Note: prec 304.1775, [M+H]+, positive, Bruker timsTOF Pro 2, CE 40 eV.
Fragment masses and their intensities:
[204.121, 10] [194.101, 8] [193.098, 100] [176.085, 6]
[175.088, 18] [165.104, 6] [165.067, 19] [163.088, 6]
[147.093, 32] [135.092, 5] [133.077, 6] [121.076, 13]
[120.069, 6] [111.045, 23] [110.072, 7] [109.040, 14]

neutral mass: 303.1695
fragments: 193.098 C10H13N2O2+; 175.088 C10H11N2O+; 165.067 C8H9N2O2+; 147.093 C9H11N2+; 111.045 C6H7O2+
formula: C15H21N5O2
rdbe: 8
groups: amide, imidazole, pyrazole
smiles: c1(C2OCCCC2C(=O)N(C)c2ccn(C)n2)nccn1C
